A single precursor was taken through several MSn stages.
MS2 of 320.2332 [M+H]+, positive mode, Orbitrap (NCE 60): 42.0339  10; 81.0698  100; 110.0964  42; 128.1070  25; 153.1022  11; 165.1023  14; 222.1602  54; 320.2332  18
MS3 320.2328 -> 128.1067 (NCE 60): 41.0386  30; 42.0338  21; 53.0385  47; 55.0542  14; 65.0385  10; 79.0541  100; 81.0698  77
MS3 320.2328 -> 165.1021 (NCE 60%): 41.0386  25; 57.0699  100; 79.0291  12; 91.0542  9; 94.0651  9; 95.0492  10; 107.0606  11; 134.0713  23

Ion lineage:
C18H30N3O2+ -(C11H16N2O)-> C7H14NO+
C18H30N3O2+ -(C9H17NO)-> C9H13N2O+
FORMULA: C18H29N3O2
SMILES: CC(C)(C)c1ccc(=O)n(CC2CN(C3CCCCC3O)C2)n1
